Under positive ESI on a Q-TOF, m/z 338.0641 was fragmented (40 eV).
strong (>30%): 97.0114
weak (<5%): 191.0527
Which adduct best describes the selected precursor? [M+H]+
Note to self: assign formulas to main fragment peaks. 97.0114 C5H5S+
Fragment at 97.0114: C5H5S+
Determine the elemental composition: C14H15N3O3S2
Any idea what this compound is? 2,5-dimethyl-N-{1-[(thiophen-3-yl)methyl]-1H-pyrazol-5-yl}furan-3-sulfonamide
Which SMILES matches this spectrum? Cc1cc(S(=O)(=O)Nc2ccnn2Cc2ccsc2)c(C)o1
